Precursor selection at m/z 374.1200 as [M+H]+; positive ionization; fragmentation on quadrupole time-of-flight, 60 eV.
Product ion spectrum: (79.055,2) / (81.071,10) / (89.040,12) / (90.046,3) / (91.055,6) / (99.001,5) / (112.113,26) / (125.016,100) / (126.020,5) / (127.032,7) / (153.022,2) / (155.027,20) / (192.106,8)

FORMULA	C17H24ClNO4S
SMILES	COc1ccc(Cl)cc1CC(=O)N(C)C1CCCCC1S(C)(=O)=O
